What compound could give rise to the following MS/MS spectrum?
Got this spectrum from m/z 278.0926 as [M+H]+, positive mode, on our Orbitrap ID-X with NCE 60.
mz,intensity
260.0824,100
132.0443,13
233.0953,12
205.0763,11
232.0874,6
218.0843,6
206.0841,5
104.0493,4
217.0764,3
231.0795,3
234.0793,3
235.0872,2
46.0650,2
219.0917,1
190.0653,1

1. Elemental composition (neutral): C16H11N3O2
2. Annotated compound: INDIRUBIN-3'-MONOXIME
3. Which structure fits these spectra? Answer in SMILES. O=Nc1c(-c2c(O)[nH]c3ccccc23)[nH]c2ccccc12
